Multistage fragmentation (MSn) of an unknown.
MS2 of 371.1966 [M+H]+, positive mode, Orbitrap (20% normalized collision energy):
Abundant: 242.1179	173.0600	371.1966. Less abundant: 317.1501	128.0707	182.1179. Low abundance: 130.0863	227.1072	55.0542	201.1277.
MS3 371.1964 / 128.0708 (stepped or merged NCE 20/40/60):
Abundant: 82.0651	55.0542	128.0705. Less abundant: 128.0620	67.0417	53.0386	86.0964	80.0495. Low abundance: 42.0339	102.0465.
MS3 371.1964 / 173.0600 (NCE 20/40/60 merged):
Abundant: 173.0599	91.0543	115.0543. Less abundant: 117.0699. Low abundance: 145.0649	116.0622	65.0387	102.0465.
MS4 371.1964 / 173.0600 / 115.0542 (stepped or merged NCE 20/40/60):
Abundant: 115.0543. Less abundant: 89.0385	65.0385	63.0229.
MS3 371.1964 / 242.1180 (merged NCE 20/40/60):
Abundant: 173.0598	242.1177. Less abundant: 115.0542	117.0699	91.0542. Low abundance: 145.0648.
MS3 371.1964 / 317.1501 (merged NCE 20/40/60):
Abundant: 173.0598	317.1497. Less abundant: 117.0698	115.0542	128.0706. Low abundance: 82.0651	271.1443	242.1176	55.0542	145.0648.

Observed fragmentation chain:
C21H27N2O4+, minus C15H17NO2 gives C6H10NO2+
C21H27N2O4+, minus C10H18N2O2 gives C11H9O2+, minus C2H2O2 gives C9H7+
C21H27N2O4+, minus C6H11NO2 gives C15H16NO2+
C21H27N2O4+, minus C4H6 gives C17H21N2O4+
Empirical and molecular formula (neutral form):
C21H26N2O4
What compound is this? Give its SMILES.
Cc1cc2occ(C(=O)NC3CC(N(CC(=O)O)CC4CC4)C3)c2cc1C
